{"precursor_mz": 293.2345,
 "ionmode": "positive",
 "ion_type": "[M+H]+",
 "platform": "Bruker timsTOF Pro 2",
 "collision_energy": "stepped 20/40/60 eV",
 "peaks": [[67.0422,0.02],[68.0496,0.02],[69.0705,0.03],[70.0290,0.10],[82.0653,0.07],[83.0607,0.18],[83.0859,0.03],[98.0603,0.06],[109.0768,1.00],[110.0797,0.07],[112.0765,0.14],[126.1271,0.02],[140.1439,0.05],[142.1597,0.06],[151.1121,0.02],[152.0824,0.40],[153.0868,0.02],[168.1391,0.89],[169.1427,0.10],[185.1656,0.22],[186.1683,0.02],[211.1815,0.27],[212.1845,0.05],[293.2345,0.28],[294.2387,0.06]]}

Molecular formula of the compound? C16H28N4O
Q: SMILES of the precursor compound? CC(C)CC1CCCCN1C(=O)NC(C)c1cnn(C)c1
